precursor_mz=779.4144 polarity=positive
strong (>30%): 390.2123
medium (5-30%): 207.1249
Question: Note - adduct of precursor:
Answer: [2M+H]+
Question: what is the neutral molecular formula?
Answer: C17H26F3N5O2
Question: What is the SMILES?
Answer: COC1(C(F)(F)F)CCN(C(=O)NC2CCc3nnc(C(C)C)n3C2)CC1
Question: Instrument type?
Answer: Bruker timsTOF Pro 2
Question: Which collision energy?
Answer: stepped 20/40/60 eV
Question: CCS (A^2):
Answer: 279.1
